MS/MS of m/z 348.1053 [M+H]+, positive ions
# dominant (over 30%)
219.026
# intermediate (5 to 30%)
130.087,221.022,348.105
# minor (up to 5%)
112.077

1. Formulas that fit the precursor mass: C13H21N3O4S2 (+1.9 ppm), C8H16F3N7O3S (-2.1 ppm), C18H15F2NO4 (+3.2 ppm), C8H19F2N7O2S2 (-8.5 ppm), C16H15ClFN5O (+9.0 ppm); 87 CHNOPSFCl formulas within 10 ppm
2. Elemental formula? C13H21N3O4S2
3. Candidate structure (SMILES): CCc1cnc(CCNS(=O)(=O)N2CCC(C(=O)O)CC2)s1
4. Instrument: Bruker timsTOF Pro 2
5. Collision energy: 20 eV
6. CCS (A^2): 179.5
